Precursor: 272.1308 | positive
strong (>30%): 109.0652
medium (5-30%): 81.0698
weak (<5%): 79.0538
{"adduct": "[M+H]+", "neutral_mass": "271.1242", "candidate_formulas": "C8H22ClN5OS (+0.6 ppm), C7H22N5O2PS (+1.3 ppm), C13H21NO3S (-2.5 ppm); 19 CHNOPSFCl formulas within 10 ppm", "formula": "C13H21NO3S", "fragments": "109.0652 C7H9O+, 81.0698 C6H9+, 79.0538 C6H7+", "rdbe": "4", "smiles": "CC1(C)CN(C(=O)C2C3CCCC32)CCS1(=O)=O", "instrument": "Bruker timsTOF Pro 2", "collision_energy": "20 eV", "ccs": "162.3"}
